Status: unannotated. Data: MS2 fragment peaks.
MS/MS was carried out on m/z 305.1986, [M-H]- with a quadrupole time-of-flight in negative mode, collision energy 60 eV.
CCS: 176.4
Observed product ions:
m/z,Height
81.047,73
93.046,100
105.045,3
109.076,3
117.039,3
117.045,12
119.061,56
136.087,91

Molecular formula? C16H26N4O2
Connectivity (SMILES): COCC1CCC(NC(=O)NC2CCc3[nH]cnc3C2)CC1
